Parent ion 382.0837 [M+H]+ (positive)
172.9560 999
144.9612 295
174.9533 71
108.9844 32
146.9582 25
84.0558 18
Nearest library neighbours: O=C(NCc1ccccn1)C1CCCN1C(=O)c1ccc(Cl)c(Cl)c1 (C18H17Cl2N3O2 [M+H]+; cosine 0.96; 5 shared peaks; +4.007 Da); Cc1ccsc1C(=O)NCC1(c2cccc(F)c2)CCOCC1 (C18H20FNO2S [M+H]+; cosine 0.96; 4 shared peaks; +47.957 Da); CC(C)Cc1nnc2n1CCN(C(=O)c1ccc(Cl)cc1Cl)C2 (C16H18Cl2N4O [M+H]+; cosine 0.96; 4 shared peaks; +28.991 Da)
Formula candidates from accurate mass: C15H8F5N7 (+0.8 ppm), C16H17Cl2N5O2 (+1.3 ppm), C13H20ClF4NO3S (-6.4 ppm), C13H10F3N9S (+8.5 ppm); 159 CHNOPSFCl formulas within 10 ppm
Neutral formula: C16H17Cl2N5O2
Enter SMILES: Cn1cnnc1CNC(=O)C1CCCN1C(=O)c1cc(Cl)ccc1Cl
Common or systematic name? 1-(2,5-dichlorobenzoyl)-N-[(4-methyl-4H-1,2,4-triazol-3-yl)methyl]pyrrolidine-2-carboxamide
Instrument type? Bruker timsTOF Pro 2
Energy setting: 60 eV
Collision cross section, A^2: 185.2
